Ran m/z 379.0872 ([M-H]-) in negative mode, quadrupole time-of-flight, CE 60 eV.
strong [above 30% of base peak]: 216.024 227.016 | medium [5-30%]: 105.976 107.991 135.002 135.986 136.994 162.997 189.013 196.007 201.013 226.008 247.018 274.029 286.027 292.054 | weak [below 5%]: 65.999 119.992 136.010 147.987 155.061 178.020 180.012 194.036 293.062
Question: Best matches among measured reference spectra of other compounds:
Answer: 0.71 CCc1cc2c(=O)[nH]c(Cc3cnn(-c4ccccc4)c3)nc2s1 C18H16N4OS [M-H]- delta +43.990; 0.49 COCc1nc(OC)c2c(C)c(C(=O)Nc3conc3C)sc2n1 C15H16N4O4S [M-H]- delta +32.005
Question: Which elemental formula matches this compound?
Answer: C19H16N4O3S
Question: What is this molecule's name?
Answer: methyl 5-methyl-4-oxo-2-[(1-phenyl-1H-pyrazol-4-yl)methyl]-3H,4H-thieno[2,3-d]pyrimidine-6-carboxylate
Question: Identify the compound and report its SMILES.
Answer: [nH]1c(Cc2cnn(-c3ccccc3)c2)nc2sc(C(=O)OC)c(C)c2c1=O
